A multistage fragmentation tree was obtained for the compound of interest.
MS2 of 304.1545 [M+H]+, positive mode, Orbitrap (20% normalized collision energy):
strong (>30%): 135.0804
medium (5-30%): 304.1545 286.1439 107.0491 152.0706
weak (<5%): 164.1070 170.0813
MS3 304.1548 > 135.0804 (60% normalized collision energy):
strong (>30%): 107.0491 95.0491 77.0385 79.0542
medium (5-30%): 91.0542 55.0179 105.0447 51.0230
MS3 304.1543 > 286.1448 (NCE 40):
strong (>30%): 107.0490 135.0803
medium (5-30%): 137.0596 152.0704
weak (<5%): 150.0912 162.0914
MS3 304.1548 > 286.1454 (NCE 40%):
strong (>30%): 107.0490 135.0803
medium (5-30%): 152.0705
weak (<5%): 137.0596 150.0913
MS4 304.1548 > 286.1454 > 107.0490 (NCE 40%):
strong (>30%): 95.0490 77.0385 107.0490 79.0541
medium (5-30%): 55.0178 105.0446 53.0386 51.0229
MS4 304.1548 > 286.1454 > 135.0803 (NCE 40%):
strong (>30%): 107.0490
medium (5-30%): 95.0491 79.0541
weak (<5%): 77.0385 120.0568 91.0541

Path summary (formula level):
C17H22NO4+ -(C8H11NO3)-> C9H11O+
C17H22NO4+ -(H2O)-> C17H20NO3+ -(C10H13NO2)-> C7H7O+
C17H22NO4+ -(H2O)-> C17H20NO3+ -(C8H9NO2)-> C9H11O+
formula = C17H21NO4
class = Benzenoids > Benzene and substituted derivatives > Phenethylamines
name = fenoterol
smiles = CC(Cc1ccc(O)cc1)NCC(O)c1cc(O)cc(O)c1
